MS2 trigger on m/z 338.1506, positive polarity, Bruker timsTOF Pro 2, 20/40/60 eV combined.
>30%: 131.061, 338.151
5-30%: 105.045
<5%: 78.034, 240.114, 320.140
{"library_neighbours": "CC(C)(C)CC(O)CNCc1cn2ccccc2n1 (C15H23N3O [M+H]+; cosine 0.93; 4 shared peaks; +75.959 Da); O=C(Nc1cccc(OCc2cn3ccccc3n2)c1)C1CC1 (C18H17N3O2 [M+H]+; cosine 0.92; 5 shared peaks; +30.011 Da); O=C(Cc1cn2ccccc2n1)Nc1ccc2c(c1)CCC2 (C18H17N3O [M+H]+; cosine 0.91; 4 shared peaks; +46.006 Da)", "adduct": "[M+H]+", "candidate_formulas": "C11H21ClFN7O2 (+1.2 ppm), C19H19N3O3 (+2.0 ppm), C19H19F4N (-6.0 ppm), C15H25ClFNO4 (-6.8 ppm), C16H20F5NO (-9.4 ppm); 49 CHNOPSFCl formulas within 10 ppm", "formula": "C19H19N3O3", "fragments": "131.061 C8H7N2+; 78.034 C5H4N+", "name": "N-[3-({imidazo[1,2-a]pyridin-2-yl}methoxy)phenyl]oxolane-3-carboxamide", "smiles": "O=C(Nc1cccc(OCc2cn3ccccc3n2)c1)C1CCOC1"}
